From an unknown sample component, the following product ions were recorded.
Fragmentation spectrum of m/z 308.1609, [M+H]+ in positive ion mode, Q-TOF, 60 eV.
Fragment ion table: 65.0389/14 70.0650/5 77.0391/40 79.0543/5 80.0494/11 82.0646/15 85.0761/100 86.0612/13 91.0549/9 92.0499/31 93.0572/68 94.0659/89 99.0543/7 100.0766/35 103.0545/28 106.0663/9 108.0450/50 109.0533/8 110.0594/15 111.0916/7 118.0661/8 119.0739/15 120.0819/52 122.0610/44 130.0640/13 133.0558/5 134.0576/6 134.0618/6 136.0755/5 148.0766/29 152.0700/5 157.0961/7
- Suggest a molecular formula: C15H21N3O4
- Structure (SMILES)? CC(=O)Nc1ccc(OCC(O)CN2CCNC(=O)C2)cc1
